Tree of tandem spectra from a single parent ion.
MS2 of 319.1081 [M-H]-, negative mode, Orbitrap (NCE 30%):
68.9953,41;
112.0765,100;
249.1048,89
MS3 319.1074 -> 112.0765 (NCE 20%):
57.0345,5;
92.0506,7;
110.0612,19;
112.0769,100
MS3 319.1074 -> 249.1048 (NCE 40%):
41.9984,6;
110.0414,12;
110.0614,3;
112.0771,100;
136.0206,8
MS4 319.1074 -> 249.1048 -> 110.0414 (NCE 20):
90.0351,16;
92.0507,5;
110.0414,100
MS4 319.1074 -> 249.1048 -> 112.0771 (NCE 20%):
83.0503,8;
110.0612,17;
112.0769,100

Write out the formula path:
C14H15F4N2O2- -(C8H5F4NO)-> C6H10NO-
C14H15F4N2O2- -(CHF3)-> C13H14FN2O2- -(C7H9NO2)-> C6H5FN-
C14H15F4N2O2- -(CHF3)-> C13H14FN2O2- -(C7H4FNO)-> C6H10NO-
Molecular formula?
C14H16F4N2O2
Enter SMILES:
O=C(Nc1cccc(F)c1)N1CCC(C(O)C(F)(F)F)CC1
